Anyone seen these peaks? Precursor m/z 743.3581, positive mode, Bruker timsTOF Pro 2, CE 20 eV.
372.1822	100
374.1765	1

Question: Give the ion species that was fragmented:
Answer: [2M+H]+
Question: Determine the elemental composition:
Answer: C22H21N5O
